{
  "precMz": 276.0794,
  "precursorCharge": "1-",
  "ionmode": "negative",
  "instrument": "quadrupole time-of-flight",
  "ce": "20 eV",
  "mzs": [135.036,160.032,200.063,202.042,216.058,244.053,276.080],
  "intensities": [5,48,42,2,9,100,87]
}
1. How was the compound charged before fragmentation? [M-H]-
2. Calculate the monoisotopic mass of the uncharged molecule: 277.0863
3. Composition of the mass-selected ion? C13H11FN3O3-
4. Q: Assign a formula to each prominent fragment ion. 244.053 C12H7FN3O2-, 200.063 C11H7FN3-, 160.032 C8H3FN3-
5. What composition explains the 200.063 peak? C11H7FN3-
6. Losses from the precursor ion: CH4O (methanol) to 244.053
7. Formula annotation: C13H12FN3O3
8. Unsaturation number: 9
9. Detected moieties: ester; amide; methoxy; benzene ring; imidazole; aryl fluoride
10. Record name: methyl 1-(6-fluoro-1H-1,3-benzodiazole-4-amido)cyclopropane-1-carboxylate
11. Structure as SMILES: COC(=O)C1(NC(=O)c2cc(F)cc3[nH]cnc23)CC1
